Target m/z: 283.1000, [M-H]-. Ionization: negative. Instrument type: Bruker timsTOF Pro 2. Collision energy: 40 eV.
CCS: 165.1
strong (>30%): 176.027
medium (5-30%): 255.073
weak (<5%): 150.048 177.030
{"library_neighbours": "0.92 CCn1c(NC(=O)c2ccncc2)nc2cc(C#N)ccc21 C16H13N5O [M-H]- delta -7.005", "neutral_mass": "284.1073", "candidate_formulas": "C15H13FN4O (-0.2 ppm), C14H17FO5 (+4.5 ppm), C11H22Cl2N2O2 (+5.1 ppm), C9H18ClFN4O3 (+7.5 ppm), C9H15F3N4O3 (-8.3 ppm); 31 CHNOPSFCl formulas within 10 ppm", "formula": "C15H13FN4O", "precursor_ion": "C15H12FN4O-", "fragments": "176.027 C8H3FN3O-, 150.048 C7H5FN3-", "rdbe": "11", "smiles": "c1cc2c(cc1F)nc(NC(=O)c1ccncc1)n2CC", "name": "N-(1-ethyl-5-fluoro-1H-1,3-benzodiazol-2-yl)pyridine-4-carboxamide"}
